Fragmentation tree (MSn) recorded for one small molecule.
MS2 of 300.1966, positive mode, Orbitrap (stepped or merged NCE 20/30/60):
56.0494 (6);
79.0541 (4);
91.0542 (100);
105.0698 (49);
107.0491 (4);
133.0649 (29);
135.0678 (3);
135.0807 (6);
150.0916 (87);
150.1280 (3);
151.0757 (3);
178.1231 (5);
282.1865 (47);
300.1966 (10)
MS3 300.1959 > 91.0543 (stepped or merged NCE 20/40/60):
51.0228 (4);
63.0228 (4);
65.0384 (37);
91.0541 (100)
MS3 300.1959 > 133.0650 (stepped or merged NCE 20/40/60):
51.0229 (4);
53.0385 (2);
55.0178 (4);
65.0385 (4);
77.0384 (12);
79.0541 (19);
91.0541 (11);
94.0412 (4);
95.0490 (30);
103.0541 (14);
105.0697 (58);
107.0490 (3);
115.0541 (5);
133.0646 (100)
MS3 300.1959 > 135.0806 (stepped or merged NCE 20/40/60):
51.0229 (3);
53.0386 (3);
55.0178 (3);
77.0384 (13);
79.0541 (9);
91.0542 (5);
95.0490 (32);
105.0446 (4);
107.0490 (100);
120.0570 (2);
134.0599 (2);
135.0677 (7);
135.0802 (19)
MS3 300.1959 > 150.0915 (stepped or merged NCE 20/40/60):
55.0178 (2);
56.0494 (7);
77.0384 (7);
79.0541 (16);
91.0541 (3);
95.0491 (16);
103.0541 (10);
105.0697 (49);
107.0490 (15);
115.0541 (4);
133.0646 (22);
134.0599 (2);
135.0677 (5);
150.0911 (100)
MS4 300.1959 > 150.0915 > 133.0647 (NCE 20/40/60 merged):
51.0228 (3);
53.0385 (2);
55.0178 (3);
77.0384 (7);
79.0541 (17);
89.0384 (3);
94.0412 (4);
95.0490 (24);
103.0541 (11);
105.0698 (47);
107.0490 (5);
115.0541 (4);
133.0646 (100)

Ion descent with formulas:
C19H26NO2+ -(C12H19NO2)-> C7H7+
C19H26NO2+ -(C10H17NO)-> C9H9O+
C19H26NO2+ -(C10H15NO)-> C9H11O+
C19H26NO2+ -(C10H14O)-> C9H12NO+ -(H3N)-> C9H9O+
{"adduct": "[M+H]+", "formula": "C19H25NO2", "class": "Benzenoids > Benzene and substituted derivatives > Phenylpropanes", "smiles": "OC(c1ccc(O)cc1)C(C)NC(C)CCc1ccccc1", "name": "Lopac-N-153"}
